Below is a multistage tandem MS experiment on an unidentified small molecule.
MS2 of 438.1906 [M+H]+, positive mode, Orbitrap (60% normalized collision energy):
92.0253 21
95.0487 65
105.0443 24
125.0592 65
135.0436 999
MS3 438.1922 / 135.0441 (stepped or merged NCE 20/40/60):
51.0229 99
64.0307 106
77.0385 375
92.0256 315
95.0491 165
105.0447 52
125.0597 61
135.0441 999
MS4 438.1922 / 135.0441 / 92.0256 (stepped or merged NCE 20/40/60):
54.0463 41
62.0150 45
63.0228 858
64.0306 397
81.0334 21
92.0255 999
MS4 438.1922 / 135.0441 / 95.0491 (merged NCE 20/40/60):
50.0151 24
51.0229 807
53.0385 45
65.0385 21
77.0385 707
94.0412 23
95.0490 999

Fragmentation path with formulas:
C25H28NO6+, minus C17H21NO4 gives C8H7O2+, minus C2H3O gives C6H4O+
C25H28NO6+, minus C17H21NO4 gives C8H7O2+, minus C2O gives C6H7O+
- Best-fit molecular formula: C25H27NO6
- Inferred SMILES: COc1ccc(OCC(O)CN(C(=O)c2ccc(OC)cc2)c2ccc(OC)cc2)cc1
